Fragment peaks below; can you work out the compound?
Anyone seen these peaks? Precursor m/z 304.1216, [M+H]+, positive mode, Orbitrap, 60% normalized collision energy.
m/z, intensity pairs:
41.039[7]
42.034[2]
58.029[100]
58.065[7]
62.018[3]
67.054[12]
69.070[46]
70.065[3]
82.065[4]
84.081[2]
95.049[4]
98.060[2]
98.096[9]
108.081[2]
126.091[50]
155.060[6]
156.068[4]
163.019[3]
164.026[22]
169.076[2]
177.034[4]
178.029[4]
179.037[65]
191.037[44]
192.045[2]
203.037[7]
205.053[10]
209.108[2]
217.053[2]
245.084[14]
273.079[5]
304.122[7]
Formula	C16H18ClN3O
Smiles	c1(N2CCC(C(=O)NC)CC2)ccnc2c(Cl)cccc12
